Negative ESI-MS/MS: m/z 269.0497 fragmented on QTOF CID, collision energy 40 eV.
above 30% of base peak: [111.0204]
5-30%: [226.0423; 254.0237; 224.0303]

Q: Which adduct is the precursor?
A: [M-H]-
Q: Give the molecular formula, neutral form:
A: C12H12ClFN2O2
Q: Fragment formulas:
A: 254.0237 C11H8ClFN2O2-, 226.0423 C11H10ClFNO-, 111.0204 C4H3N2O2-
Q: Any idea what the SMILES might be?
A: CC1(C)NC(=O)N(Cc2ccc(Cl)c(F)c2)C1=O
